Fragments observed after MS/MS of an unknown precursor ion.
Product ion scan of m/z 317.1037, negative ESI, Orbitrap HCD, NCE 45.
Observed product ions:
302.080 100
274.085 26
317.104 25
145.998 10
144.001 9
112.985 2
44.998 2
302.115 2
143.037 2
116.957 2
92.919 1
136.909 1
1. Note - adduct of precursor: [M-H]-
2. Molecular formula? C18H14N4O2
3. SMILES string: COc1cccc(-c2cc(=O)n3[nH]c(-c4ccccc4)nc3n2)c1
